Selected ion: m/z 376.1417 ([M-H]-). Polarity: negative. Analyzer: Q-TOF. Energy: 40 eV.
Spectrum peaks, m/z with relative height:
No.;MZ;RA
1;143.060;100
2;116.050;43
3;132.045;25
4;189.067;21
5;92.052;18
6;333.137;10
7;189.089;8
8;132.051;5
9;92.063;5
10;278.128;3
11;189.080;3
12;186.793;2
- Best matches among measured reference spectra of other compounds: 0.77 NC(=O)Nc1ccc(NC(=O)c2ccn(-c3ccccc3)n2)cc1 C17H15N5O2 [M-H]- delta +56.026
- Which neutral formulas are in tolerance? C20H19N5O3 (+0.5 ppm), C17H23ClF3N3O (+2.1 ppm), C16H28Cl2F3NO (-2.7 ppm), C18H29Cl2NO3 (-9.2 ppm); 92 CHNOPSFCl formulas within 10 ppm
- What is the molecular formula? C20H19N5O3
- Enter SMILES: c1cccc(-n2nc(C(=O)Nc3cc(C(=O)NC)ccc3C)cc2C(N)=O)c1
